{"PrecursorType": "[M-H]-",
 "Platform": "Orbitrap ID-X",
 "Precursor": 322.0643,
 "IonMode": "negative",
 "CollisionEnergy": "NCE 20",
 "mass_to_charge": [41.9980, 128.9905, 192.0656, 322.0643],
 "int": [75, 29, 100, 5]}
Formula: C16H15ClFNO3
Fragments: 192.0656 C10H10NO3-, 128.9905 C6H3ClF-, 41.9980 CNO-
Diagnostic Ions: 41.9980 = cyanate
Smiles: O=C(NCC1(O)CCCc2occc21)c1c(F)cccc1Cl
